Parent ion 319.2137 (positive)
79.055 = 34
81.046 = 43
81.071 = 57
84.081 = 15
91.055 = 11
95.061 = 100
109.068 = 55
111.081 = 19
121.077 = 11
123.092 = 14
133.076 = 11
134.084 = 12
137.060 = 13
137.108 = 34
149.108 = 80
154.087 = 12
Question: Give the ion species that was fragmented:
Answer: [M+H]+
Question: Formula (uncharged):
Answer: C17H26N4O2
Question: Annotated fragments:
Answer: 149.108 C9H13N2+; 95.061 C5H7N2+; 81.071 C6H9+; 81.046 C4H5N2+; 79.055 C6H7+
Question: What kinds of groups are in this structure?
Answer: amide, lactam, pyrazole
Question: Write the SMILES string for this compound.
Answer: CC1(C)Cc2[nH]ncc2CN(C(=O)CCC2(C)CCC(=O)N2)C1
Question: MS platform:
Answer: Bruker timsTOF Pro 2
Question: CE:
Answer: 60 eV
Question: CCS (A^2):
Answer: 168.2
